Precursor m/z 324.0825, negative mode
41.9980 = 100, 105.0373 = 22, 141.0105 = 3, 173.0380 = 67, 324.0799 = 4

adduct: [M-H]-
neutral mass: 325.0896
candidate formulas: C14H16FN3O3S (+0.4 ppm), C14H13F6NO (-1.1 ppm), C13H18ClF2NO4 (+1.6 ppm), C9H17ClFN7OS (+3.0 ppm), C8H17FN7O2PS (+3.6 ppm); 33 CHNOPSFCl formulas within 5 ppm
formula: C14H16FN3O3S
precursor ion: C14H15FN3O3S-
fragments: 105.0373 C4H9OS-, 41.9980 CNO-
smiles: CCOCCSc1nnc(CNC(=O)c2ccc(F)cc2)o1
instrument: Orbitrap ID-X
collision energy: 20% (normalized)
